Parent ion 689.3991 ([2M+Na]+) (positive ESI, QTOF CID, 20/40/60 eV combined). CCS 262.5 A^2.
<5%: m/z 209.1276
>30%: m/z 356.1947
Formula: C18H27N3O3
Fragments: 356.1947 C18H27N3NaO3+
Smiles: COC1CCN(C(=O)c2ccc(C3CCCCN3C(C)=O)n2C)C1
